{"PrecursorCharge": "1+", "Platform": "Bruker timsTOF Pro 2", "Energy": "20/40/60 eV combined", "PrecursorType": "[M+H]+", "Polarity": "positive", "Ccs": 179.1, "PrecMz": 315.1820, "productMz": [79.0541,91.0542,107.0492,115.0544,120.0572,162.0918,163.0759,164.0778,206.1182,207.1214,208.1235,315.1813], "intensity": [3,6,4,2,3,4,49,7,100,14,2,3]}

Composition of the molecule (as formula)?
C17H22N4O2
Report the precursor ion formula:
C17H23N4O2+
Inferred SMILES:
CC(C)c1ccc(O)c(C(=O)NCCn2cnnc2C2CC2)c1
